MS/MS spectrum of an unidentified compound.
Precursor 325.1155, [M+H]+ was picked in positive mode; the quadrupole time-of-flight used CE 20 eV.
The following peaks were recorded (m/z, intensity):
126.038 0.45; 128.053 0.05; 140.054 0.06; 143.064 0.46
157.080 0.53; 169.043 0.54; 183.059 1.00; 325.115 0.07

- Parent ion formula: C14H21N4OS2+
- Formula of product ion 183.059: C8H11N2OS+
- what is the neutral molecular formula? C14H20N4OS2
- Which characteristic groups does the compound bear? urea, thiazole
- Output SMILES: Cc1cnc(C(C)CNC(=O)NCc2nc(C)c(C)s2)s1
- Which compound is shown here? 3-[(4,5-dimethyl-1,3-thiazol-2-yl)methyl]-1-[2-(5-methyl-1,3-thiazol-2-yl)propyl]urea
